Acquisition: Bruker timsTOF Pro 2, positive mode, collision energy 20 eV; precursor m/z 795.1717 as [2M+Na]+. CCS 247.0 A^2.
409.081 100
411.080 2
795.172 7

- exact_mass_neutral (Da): 386.0912
- Predicted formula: C17H17F3N2O3S
